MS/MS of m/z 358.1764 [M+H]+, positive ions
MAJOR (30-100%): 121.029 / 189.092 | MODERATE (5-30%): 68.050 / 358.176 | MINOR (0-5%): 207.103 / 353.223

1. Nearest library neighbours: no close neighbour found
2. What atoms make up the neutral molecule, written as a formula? C19H23N3O4
3. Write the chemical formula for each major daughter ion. 189.092 C12H13O2+; 121.029 C7H5O2+; 68.050 C4H6N+
4. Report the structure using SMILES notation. Cc1nnc(C2CC(O)CN2C(=O)c2ccc(OC3CCCC3)cc2)o1
5. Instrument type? Bruker timsTOF Pro 2
6. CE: 20 eV
7. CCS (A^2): 192.8
